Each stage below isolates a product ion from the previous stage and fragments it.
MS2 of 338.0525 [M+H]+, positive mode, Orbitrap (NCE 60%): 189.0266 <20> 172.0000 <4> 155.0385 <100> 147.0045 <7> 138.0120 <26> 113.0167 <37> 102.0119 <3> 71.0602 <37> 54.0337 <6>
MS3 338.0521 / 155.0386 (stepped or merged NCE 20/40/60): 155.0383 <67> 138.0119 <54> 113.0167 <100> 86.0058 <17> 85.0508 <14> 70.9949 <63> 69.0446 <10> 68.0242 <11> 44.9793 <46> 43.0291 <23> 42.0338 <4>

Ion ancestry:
C8H16N7O2S3+, minus C3H9N3O2S2 gives C5H7N4S+
{"formula": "C8H15N7O2S3", "class": "Organoheterocyclic compounds > Azoles > Thiazoles", "smiles": "NC(N)=Nc1nc(CSCCC(N)=NS(N)(=O)=O)cs1", "name": "famotidine"}
